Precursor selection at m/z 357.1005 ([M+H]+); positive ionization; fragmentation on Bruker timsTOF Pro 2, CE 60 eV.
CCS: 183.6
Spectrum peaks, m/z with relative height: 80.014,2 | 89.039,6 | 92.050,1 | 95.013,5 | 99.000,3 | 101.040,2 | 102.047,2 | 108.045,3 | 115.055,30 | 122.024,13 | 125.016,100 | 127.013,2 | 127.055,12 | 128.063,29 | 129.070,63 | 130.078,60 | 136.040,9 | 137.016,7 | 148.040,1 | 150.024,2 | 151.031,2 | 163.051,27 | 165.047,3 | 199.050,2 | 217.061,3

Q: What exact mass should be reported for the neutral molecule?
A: 356.0928
Q: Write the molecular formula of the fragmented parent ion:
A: C19H18ClN2O3+
Q: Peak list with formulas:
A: 163.051 C8H7N2O2+, 136.040 C7H6NO2+, 130.078 C10H10+, 129.070 C10H9+, 128.063 C10H8+, 127.055 C10H7+, 125.016 C7H6Cl+, 115.055 C9H7+
Q: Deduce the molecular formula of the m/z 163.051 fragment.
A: C8H7N2O2+
Q: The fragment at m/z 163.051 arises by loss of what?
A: C11H11ClO
Q: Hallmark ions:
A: 125.016 = chlorobenzyl
Q: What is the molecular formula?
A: C19H17ClN2O3
Q: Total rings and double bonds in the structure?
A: 12
Q: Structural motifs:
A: amide, benzene ring, aryl chloride
Q: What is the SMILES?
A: Cn1c(=O)oc2ccc(NC(=O)C3(Cc4ccccc4Cl)CC3)cc21
Q: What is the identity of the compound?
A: 1-[(2-chlorophenyl)methyl]-N-(3-methyl-2-oxo-2,3-dihydro-1,3-benzoxazol-5-yl)cyclopropane-1-carboxamide
